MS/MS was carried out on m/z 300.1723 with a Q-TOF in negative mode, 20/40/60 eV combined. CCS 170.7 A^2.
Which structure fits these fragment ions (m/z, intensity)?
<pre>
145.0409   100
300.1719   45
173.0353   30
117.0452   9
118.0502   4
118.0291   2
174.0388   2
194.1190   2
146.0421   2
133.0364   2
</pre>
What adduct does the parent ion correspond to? [M-H]-
Suggest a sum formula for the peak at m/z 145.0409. C8H5N2O-
What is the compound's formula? C17H23N3O2
Ring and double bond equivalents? 8
Enter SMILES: C1CC(C)CCC1N(C)C(=O)Cn1c(=O)[nH]c2ccccc21
